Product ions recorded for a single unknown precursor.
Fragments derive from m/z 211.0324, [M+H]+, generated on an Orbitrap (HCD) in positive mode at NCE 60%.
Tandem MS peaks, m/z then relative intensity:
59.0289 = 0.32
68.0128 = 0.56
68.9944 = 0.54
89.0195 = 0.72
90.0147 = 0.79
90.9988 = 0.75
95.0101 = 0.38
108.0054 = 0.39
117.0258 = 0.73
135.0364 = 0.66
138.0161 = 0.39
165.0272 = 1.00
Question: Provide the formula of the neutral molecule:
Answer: C6H5F3N2O3
Question: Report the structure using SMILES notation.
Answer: O=C(O)CN1N=C(C(F)(F)F)CC1=O
